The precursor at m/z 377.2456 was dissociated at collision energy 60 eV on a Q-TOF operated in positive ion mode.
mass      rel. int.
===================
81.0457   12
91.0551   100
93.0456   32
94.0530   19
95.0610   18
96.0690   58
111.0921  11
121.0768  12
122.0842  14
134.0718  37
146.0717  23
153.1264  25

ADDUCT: [M+H]+
NEUTRAL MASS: 376.2375
DIAGNOSTIC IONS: 91.0551 = benzyl/tropylium
FORMULA: C22H28N6
RDBE: 12
NAME: (8aS)-2-benzyl-N-(2-{[1,2,4]triazolo[4,3-a]pyridin-3-yl}ethyl)-octahydropyrrolo[1,2-a]pyrazin-7-amine
SMILES: c1ccc(CN2CCN3CC(NCCc4nnc5ccccn45)CC3C2)cc1
